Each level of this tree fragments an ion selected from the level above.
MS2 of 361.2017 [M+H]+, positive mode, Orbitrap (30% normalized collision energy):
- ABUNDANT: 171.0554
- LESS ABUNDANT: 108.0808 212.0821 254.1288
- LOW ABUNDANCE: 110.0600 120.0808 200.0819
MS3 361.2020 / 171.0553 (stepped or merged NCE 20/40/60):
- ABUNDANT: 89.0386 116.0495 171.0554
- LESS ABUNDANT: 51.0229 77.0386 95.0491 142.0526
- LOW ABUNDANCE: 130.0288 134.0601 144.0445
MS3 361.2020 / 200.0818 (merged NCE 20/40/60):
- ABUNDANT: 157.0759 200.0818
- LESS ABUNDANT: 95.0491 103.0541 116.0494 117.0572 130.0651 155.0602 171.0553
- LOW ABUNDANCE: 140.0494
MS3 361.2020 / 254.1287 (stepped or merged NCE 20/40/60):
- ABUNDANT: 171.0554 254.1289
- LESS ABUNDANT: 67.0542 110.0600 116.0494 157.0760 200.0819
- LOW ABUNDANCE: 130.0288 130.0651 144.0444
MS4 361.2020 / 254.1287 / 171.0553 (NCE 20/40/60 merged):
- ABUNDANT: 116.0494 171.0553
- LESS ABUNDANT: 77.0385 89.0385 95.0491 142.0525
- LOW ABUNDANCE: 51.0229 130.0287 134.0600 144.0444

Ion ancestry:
C22H25N4O+, minus C12H18N2 gives C10H7N2O+
C22H25N4O+, minus C11H15N gives C11H10N3O+
C22H25N4O+, minus C7H9N gives C15H16N3O+, minus C5H9N gives C10H7N2O+
1. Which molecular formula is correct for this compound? C22H24N4O
2. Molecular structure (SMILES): CN(c1ccccc1)C1CCN(C(=O)c2ccnn2-c2ccccc2)CC1
3. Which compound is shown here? N-methyl-N-phenyl-1-(1-phenyl-1H-pyrazole-5-carbonyl)piperidin-4-amine
